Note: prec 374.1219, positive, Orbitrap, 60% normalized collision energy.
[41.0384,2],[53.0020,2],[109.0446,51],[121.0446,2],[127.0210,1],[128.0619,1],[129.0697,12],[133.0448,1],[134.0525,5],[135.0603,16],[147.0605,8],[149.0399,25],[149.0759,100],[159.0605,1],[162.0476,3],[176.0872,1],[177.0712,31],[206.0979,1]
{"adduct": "[M+H]+", "formula": "C20H20FNO3S", "fragments": "177.0712 C11H10FO+; 149.0759 C10H10F+; 149.0399 C9H6FO+; 147.0605 C10H8F+; 135.0603 C9H8F+; 134.0525 C9H7F+; 129.0697 C10H9+; 109.0446 C7H6F+", "class": "Organoheterocyclic compounds > Thienopyridines", "smiles": "CC(=O)Oc1cc2c(s1)CCN(C(C(=O)C1CC1)c1ccccc1F)C2", "name": "Prasugrel"}
